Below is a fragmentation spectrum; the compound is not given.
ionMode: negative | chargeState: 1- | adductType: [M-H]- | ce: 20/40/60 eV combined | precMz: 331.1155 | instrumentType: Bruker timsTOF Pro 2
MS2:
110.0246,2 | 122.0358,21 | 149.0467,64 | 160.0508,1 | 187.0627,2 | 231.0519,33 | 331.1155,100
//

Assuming [M-H]-, what neutral mass results? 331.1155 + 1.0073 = 332.1228 Da.
Mass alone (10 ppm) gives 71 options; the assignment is C14H16N6O4, error -1.6 ppm, RDBE 10.
Fragments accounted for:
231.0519 C10H7N4O3-, loss of C4H8N2O
149.0467 C6H5N4O-, loss of C8H10N2O3
Possible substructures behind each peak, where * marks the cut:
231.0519 *C(=O)CCC(=O)Nc1ccc2[nH]c(=O)[nH]c2n1
149.0467 *Nc1ccc2[nH]c(=O)[nH]c2n1
All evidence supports C14H16N6O4 with the connectivity NC(=O)C1CN(C(=O)CCC(=O)Nc2ccc3[nH]c(=O)[nH]c3n2)C1.
